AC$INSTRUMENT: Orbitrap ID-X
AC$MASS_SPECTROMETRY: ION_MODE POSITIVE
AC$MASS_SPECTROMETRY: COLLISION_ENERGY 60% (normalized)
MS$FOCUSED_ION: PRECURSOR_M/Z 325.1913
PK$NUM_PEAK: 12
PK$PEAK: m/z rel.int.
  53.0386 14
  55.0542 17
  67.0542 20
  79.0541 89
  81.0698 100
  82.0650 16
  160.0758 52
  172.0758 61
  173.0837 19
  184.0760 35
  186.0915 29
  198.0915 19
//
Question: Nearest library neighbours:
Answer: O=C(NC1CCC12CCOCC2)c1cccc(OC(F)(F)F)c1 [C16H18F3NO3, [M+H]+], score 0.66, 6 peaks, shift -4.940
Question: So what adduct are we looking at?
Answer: [M+H]+
Question: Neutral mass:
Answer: 324.1838
Question: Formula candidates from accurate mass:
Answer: C11H26FN6O2P (+0.4 ppm), C20H24N2O2 (+0.8 ppm), C14H30Cl2N4 (-2.2 ppm), C15H25ClN6 (+3.4 ppm); 15 CHNOPSFCl formulas within 5 ppm
Question: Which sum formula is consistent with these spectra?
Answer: C20H24N2O2
Question: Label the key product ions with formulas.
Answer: 172.0758 C11H10NO+; 81.0698 C6H9+; 79.0541 C6H7+
Question: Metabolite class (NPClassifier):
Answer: Alkaloids; Tryptophan alkaloids
Question: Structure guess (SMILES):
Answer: C=CC1CN2CCC1CC2C(O)c1ccnc2ccc(OC)cc12
Question: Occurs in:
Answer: Cinchona calisaya, Cinchona pubescens, Cinchona officinalis and 2 more
